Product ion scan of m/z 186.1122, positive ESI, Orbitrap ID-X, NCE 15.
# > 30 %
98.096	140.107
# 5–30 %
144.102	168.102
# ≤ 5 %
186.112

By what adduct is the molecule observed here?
[M+H]+
What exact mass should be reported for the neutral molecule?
185.1052
Formula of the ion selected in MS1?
C9H16NO3+
Assign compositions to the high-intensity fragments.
168.102 C9H14NO2+; 144.102 C7H14NO2+; 140.107 C8H14NO+; 98.096 C6H12N+
Write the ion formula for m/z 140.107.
C8H14NO+
Which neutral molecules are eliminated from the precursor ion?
H2O (water) to 168.102, C2H2O (ketene) to 144.102, CH2O2 (formic acid (or H2O + CO)) to 140.107
So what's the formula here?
C9H15NO3
Count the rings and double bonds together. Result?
3
What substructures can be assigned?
carboxylic acid, amide
Give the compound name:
2-acetamido-2-cyclopentylacetic acid
Canonical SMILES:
CC(=O)NC(C(=O)O)C1CCCC1
